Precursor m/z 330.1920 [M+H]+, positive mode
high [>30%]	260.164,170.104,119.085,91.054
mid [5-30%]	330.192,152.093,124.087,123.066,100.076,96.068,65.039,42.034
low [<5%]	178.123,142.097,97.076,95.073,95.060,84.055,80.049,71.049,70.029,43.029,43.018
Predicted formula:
C17H23N5O2
Identify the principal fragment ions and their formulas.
170.104 C6H12N5O+; 119.085 C9H11+; 91.054 C7H7+
Are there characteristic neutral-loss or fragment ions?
91.054 = benzyl/tropylium
Deduced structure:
CCC(CC(=O)N1CCC(O)(c2nn[nH]n2)CC1)c1ccccc1
Instrument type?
Orbitrap ID-X, MSn scans merged into one pseudo-MS2
Collision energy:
NCE 20/30/40/60 merged
